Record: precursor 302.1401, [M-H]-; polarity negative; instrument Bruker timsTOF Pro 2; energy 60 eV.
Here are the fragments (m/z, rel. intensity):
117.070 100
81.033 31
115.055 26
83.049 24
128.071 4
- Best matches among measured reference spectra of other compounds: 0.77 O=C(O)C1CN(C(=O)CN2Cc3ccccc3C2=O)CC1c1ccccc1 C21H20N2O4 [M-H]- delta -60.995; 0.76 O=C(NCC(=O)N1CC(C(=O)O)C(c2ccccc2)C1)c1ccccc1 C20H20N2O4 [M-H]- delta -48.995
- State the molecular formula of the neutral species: C17H21NO4
- Can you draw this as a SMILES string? O=C(O)C1CN(C(=O)C2(O)CCCC2)CC1c1ccccc1
